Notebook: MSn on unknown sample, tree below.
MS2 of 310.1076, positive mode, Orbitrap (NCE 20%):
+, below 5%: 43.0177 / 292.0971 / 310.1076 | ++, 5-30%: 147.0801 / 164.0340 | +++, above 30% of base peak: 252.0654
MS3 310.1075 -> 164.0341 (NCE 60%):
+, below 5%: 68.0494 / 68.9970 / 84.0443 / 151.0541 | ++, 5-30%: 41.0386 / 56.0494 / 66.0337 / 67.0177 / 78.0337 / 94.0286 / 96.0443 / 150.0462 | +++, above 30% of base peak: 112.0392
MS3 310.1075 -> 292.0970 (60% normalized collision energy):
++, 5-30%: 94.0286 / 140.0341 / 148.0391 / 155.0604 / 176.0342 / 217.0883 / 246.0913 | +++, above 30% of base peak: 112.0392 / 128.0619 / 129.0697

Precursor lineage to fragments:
C18H16NO4+ -(C10H10O)-> C8H6NO3+
C18H16NO4+ -(H2O)-> C18H14NO3+
Which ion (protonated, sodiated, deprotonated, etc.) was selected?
[M+H]+
Chemical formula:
C18H15NO4
Canonical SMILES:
CC(=O)CC(c1ccccc1)c1c(O)c2ncccc2oc1=O
